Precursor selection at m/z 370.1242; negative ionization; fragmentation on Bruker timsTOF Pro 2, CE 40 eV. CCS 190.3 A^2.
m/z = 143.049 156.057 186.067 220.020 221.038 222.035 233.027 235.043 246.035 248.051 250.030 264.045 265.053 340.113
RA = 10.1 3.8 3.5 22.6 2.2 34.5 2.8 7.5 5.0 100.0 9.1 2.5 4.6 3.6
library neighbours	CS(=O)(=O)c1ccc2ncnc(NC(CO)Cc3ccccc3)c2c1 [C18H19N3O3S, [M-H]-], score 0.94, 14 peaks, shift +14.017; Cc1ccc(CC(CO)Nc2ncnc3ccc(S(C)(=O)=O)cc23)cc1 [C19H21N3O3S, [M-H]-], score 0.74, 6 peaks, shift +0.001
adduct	[M-H]-
candidate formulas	C19H21N3O3S (+3.0 ppm), C19H21F4NS (-4.3 ppm), C13H24Cl2FN5O2 (+6.4 ppm), C14H25ClF2N3O2P (-7.1 ppm), C11H19F6N3O4 (+9.4 ppm); 94 CHNOPSFCl formulas within 10 ppm
formula	C19H21N3O3S
precursor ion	C19H20N3O3S-
rdbe	11
groups	sulfone; alcohol; benzene ring; pyrimidine
smiles	c1(CC(CO)Nc2ncnc3ccc(S(C)(=O)=O)cc23)ccccc1C
